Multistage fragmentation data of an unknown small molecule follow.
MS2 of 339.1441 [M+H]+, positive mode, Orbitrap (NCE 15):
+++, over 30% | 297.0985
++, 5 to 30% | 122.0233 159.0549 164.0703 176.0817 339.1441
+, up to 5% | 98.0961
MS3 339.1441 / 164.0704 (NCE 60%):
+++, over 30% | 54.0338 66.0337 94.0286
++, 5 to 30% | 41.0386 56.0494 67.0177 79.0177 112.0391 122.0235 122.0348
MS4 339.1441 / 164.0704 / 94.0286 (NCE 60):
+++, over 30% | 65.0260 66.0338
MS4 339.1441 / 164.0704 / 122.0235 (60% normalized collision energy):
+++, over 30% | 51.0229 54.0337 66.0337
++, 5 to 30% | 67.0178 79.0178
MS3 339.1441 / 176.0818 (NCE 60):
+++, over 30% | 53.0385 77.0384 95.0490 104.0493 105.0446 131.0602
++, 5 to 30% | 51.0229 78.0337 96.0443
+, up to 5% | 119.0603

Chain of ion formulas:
C18H19N4O3+, minus C9H9N3O gives C9H10NO2+, minus C4H6O gives C5H4NO+
C18H19N4O3+, minus C9H9N3O gives C9H10NO2+, minus C3H6 gives C6H4NO2+
C18H19N4O3+, minus C9H9NO2 gives C9H10N3O+
Formula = C18H18N4O3
Smiles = CC(C)Oc1ccc(C(=O)NCc2nccnc2-c2ccco2)cn1
